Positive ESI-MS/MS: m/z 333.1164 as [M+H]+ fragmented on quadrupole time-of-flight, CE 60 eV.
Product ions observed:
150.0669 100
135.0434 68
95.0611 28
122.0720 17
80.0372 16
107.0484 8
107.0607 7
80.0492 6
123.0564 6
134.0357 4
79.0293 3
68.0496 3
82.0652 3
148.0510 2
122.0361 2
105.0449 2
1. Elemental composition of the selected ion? C16H15F2N4O2+
2. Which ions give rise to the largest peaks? 107.0607 C6H7N2+; 80.0372 C4H4N2+; 79.0293 C4H3N2+
3. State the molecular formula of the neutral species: C16H14F2N4O2
4. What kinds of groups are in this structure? amide, benzene ring, pyrimidine, aryl fluoride
5. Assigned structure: CCc1ncc(NC(=O)C(=O)N2CCc3c(F)cc(F)cc32)cn1
